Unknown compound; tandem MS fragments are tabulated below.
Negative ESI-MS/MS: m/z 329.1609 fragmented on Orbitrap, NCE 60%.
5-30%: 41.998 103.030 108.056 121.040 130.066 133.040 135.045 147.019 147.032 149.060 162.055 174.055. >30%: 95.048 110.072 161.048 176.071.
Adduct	[M-H]-
Neutral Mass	330.1692
Precursor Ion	C17H21N4O3-
Fragments	176.071 C10H10NO2-, 110.072 C5H8N3-, 95.048 C4H5N3-
Diagnostic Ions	41.998 = cyanate
Formula	C17H22N4O3
Rdbe	9
Groups	methoxy; urea; benzene ring; pyrazole
Smiles	C1c2cc(OC)c(OC)cc2CCN1C(=O)Nc1cc(C)nn1C
